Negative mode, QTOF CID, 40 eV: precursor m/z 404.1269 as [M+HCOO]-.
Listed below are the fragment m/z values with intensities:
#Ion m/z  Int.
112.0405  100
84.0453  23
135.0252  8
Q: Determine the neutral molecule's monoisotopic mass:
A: 359.1281
Q: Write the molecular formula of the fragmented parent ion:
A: C19H19FN3O6-
Q: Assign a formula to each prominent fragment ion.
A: 135.0252 C8H4FO-; 112.0405 C5H6NO2-; 84.0453 C4H6NO-
Q: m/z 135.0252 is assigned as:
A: C8H4FO-
Q: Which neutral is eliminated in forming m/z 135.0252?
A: C11H15N3O5
Q: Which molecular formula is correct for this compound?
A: C18H18FN3O4
Q: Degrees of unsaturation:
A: 11
Q: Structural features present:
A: amide, lactam, benzene ring, furan, aryl fluoride
Q: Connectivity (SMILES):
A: CNC(=O)C1CC(=O)N(C2CN(C(=O)c3cc4cccc(F)c4o3)C2)C1
